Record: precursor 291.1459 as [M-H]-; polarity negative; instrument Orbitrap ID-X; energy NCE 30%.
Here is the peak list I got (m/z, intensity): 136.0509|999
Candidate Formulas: C12H22F2N4S (-0.5 ppm), C14H20N4O3 (-1.2 ppm), C13H24O7 (+3.3 ppm), C14H23ClF2N2 (+4.8 ppm); 8 CHNOPSFCl formulas within 5 ppm
Formula: C14H20N4O3
Rdbe: 7
Smiles: CC1(C)CC(NC(=O)Nc2ccc(C(N)=O)nc2)CCO1
